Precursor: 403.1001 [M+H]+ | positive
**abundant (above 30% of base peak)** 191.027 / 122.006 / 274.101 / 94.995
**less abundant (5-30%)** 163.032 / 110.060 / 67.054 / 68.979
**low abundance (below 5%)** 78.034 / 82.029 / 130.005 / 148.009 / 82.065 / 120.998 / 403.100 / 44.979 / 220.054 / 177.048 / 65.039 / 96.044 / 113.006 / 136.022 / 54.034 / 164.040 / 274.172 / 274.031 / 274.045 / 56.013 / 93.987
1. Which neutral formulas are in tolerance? C9H19F5N6O2S2 (-0.7 ppm), C19H19ClN4O2S (+2.7 ppm), C15H25Cl2FN2O3S (-4.7 ppm); 110 CHNOPSFCl formulas within 5 ppm
2. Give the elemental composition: C19H19ClN4O2S
3. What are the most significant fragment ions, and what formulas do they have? 274.101 C14H16N3OS+; 191.027 C9H7N2OS+; 163.032 C8H7N2S+; 110.060 C6H8NO+; 82.029 C4H4NO+; 78.034 C5H4N+; 67.054 C5H7+
4. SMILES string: N1(C(=O)c2cc(-c3cccs3)nn2C)CCCC(Oc2ccncc2Cl)C1
5. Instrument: Orbitrap ID-X, MSn scans merged into one pseudo-MS2
6. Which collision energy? stepped or merged NCE 15/20/40/60
